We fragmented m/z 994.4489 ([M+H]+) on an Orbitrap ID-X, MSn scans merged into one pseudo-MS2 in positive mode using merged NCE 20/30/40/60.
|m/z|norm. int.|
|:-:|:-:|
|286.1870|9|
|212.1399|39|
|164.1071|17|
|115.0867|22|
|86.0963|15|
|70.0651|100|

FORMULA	C43H67N11O12S2
PRECURSOR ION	C43H68N11O12S2+
FRAGMENTS	286.1870 C12H24N5O3+; 86.0963 C5H12N+; 70.0651 C4H8N+
RDBE	16
CLASS	Carboxylic acids and derivatives / Amino acids, peptides, and analogues
NP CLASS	Amino acids and Peptides > Oligopeptides
NAME	Atosiban
SMILES	C1(C(C)CC)NC(=O)C(Cc2ccc(OCC)cc2)NC(=O)CCSSCC(C(=O)N2CCCC2C(=O)NC(CCCN)C(=O)NCC(N)=O)NC(=O)C(CC(N)=O)NC(=O)C(C(C)O)NC1=O
REPORTED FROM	Taiwanofungus camphoratus
